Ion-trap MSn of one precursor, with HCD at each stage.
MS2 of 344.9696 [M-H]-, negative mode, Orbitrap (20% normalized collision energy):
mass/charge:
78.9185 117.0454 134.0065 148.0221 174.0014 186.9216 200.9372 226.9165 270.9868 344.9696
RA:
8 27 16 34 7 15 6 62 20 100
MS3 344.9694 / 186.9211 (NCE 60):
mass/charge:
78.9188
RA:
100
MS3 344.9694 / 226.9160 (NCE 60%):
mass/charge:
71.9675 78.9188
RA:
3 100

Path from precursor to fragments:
C15H10BrN2OS-, minus C9H6N2O gives C6H4BrS-
C15H10BrN2OS-, minus C7H6N2 gives C8H4BrOS-
What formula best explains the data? C15H11BrN2OS. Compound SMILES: N#Cc1ccc(NC(=O)CSc2ccc(Br)cc2)cc1.
